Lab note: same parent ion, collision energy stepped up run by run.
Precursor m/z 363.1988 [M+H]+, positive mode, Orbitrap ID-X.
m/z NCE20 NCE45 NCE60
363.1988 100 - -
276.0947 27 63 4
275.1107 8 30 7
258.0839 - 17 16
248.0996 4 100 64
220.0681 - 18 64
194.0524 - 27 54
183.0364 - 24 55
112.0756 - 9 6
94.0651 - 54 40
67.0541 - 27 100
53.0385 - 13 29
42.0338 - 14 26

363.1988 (C19H25F2N4O+) dominates at low energy and 67.0541 (C5H7+) at high energy.
Q: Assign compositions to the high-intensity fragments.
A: 276.0947 C14H12F2N3O+; 275.1107 C14H13F2N4+; 258.0839 C14H10F2N3+; 248.0996 C13H12F2N3+; 220.0681 C11H8F2N3+; 194.0524 C9H6F2N3+; 94.0651 C6H8N+; 67.0541 C5H7+
Q: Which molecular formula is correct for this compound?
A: C19H24F2N4O
Q: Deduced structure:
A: CCCC(C)NC(=O)C1CCCN(c2cnc3cc(F)c(F)cc3n2)C1
